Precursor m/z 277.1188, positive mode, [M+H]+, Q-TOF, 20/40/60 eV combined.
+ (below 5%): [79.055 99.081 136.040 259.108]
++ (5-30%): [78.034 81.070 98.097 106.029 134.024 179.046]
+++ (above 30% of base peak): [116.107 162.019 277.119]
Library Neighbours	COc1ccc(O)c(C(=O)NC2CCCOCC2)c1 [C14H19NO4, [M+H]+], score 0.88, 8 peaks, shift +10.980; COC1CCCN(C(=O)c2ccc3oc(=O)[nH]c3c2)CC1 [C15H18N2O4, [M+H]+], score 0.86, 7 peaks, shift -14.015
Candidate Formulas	C14H16N2O4 (+1.9 ppm), C12H21FN2S2 (-5.4 ppm), C9H16F4N2O3 (+6.6 ppm), C15H17FN2S (+6.8 ppm); 24 CHNOPSFCl formulas within 10 ppm
Formula	C14H16N2O4
Precursor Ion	C14H17N2O4+
Fragments	179.046 C8H7N2O3+, 162.019 C8H4NO3+, 134.024 C7H4NO2+, 116.107 C6H14NO+, 106.029 C6H4NO+, 98.097 C6H12N+, 81.070 C6H9+, 78.034 C5H4N+
Smiles	CC1(C)OCCC1NC(=O)c1ccc2oc(=O)[nH]c2c1
